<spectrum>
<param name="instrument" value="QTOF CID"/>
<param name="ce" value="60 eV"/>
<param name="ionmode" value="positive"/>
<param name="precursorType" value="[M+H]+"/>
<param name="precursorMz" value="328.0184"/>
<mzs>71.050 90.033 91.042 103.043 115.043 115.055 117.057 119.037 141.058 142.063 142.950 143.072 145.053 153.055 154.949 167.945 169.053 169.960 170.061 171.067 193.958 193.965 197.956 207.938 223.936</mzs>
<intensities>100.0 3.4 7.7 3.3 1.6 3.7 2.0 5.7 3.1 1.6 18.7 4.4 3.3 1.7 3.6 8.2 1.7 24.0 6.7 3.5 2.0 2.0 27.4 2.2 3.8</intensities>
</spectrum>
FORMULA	C13H14BrNO4
FRAGMENTS	223.936 C8H3BrNO2+, 197.956 C7H5BrNO+, 170.061 C11H8NO+, 169.960 C6H5BrN+, 167.945 C6H3BrN+, 154.949 C6H4Br+, 119.037 C7H5NO+, 71.050 C4H7O+
GROUPS	ester; amide; methoxy; benzene ring; aryl bromide
SMILES	COC(=O)c1ccc(Br)cc1NC(=O)C1CCCO1
